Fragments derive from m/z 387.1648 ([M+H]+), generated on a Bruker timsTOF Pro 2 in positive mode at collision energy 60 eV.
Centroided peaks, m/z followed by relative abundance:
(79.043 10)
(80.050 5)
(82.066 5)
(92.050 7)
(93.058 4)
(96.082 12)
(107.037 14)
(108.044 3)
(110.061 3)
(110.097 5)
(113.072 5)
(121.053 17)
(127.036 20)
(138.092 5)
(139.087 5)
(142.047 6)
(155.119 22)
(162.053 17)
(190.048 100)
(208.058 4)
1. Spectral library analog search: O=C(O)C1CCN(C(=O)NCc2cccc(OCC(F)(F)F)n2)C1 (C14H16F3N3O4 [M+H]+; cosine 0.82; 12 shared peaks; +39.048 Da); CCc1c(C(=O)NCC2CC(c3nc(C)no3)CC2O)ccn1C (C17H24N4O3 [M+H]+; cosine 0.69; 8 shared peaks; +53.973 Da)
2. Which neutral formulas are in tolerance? C21H29Cl2FO (-1.1 ppm), C17H21F3N4O3 (+2.5 ppm), C13H25F6N2O2P (+4.5 ppm), C17H33ClFO2PS (-9.4 ppm), C15H29ClFN2O4P (+9.8 ppm); 107 CHNOPSFCl formulas within 10 ppm
3. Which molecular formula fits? C17H21F3N4O3
4. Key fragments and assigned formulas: 190.048 C8H7F3NO+; 162.053 C7H7F3N+; 155.119 C8H15N2O+; 142.047 C7H6F2N+; 139.087 C7H11N2O+; 113.072 C5H9N2O+; 110.097 C7H12N+; 96.082 C6H10N+
5. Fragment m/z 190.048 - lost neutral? C9H15N3O2
6. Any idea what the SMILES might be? O=C1CC2(CCN(C(=O)NCc3cccc(OCC(F)(F)F)n3)CC2)CN1
